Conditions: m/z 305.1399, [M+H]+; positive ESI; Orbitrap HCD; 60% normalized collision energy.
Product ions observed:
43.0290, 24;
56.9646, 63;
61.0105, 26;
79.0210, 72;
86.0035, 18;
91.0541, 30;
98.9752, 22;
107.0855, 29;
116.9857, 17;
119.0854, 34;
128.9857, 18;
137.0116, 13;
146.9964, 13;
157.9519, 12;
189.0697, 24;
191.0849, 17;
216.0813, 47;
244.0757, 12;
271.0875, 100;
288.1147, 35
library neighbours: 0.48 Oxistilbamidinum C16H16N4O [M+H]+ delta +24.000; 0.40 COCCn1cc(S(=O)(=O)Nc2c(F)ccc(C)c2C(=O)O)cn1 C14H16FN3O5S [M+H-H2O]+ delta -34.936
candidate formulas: C18H16N4O (+0.7 ppm), C18H24S2 (+2.2 ppm), C16H21N2O2P (-4.7 ppm); 18 CHNOPSFCl formulas within 5 ppm
formula: C18H16N4O
precursor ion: C18H17N4O+
class: Diphenylfurans
name: Furamidine
smiles: N=C(N)c1ccc(-c2ccc(-c3ccc(C(=N)N)cc3)o2)cc1
